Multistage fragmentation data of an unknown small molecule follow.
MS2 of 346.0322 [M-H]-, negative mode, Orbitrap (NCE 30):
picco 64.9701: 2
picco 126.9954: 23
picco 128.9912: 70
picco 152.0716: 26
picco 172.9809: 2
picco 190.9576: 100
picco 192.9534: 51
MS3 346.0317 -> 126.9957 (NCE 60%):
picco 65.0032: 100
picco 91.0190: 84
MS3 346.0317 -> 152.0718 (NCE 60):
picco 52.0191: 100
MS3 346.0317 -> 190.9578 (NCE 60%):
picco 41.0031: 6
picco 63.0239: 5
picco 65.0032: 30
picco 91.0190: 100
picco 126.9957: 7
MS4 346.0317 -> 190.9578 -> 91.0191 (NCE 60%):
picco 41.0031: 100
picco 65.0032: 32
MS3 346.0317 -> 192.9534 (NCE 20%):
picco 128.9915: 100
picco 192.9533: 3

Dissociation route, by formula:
C14H14ClFNO4S- -(C6H4ClFO2S)-> C8H10NO2-
C14H14ClFNO4S- -(C8H11NO2)-> C6H3ClFO2S-
Deduce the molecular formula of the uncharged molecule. C14H15ClFNO4S
Can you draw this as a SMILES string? O=C(O)C1C2CCCC2CN1S(=O)(=O)c1cccc(Cl)c1F
